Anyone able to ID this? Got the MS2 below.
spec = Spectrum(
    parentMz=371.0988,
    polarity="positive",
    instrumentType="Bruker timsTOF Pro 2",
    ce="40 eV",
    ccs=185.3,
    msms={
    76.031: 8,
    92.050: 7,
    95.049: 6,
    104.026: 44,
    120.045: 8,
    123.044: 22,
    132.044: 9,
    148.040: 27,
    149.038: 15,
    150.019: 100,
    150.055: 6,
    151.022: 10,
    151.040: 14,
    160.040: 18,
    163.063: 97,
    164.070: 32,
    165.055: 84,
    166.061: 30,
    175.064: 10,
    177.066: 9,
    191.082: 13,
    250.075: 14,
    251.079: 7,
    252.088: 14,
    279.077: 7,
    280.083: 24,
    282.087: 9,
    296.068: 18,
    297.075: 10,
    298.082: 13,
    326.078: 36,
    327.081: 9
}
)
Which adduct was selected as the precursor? [M+H]+. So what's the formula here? C17H14N4O6. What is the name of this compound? N-[4-(3,4-dimethoxyphenyl)-1,2,5-oxadiazol-3-yl]-3-nitrobenzamide. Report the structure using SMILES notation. COc1ccc(-c2nonc2NC(=O)c2cccc([N+](=O)[O-])c2)cc1OC.
